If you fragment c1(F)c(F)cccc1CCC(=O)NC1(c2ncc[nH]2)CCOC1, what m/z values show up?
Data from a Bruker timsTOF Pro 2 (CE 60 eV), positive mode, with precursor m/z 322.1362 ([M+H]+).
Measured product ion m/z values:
141.052 38 C8H7F2+
137.072 74
127.036 27 C7H5F2+
121.046 14
119.061 28
115.036 6 C6H5F2+
109.077 100
109.040 21
108.069 31 C6H8N2+
107.061 39 C6H7N2+
101.039 30
95.061 22
93.046 11
82.053 9 C4H6N2+
81.045 29
78.035 6
